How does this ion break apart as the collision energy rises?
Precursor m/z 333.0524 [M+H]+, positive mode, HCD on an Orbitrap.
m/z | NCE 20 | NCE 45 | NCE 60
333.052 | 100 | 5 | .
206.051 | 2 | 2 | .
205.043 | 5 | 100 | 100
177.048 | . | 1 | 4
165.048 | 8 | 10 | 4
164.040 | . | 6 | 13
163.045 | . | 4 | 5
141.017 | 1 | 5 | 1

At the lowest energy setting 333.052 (C16H14FN2OS2+) is the base peak; at the highest, 205.043 (C10H9N2OS+) is.
Write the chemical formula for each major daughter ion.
205.043 C10H9N2OS+; 164.040 C8H8N2S+
What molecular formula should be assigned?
C16H13FN2OS2
Annotation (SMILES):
Cc1nc2cc(NC(=O)CSc3ccc(F)cc3)ccc2s1
